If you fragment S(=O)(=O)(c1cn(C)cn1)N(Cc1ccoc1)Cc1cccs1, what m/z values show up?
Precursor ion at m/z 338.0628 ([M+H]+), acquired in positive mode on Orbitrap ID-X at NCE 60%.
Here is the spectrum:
97.0103 999 C5H5S+
115.0540 295
134.0183 123
149.0418 89
81.0332 78 C5H5O+
163.0172 77
135.0261 59
116.0618 54
